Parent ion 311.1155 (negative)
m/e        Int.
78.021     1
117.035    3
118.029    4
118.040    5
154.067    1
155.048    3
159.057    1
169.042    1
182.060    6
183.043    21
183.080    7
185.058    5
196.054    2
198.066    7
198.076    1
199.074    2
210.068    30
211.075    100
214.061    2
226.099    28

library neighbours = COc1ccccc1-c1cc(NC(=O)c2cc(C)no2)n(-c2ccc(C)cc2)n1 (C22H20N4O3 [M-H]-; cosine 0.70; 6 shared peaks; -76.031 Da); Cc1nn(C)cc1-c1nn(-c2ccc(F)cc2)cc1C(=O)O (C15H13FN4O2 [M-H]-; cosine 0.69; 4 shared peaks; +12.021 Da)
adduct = [M-H]-
neutral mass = 312.1222
formula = C16H16N4O3
fragments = 210.068 C12H8N3O-, 198.066 C11H8N3O-
smiles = COc1cccc(-c2cc(NC(=O)c3cc(C)no3)n(C)n2)c1
instrument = Bruker timsTOF Pro 2
collision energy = 40 eV
ccs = 183.1
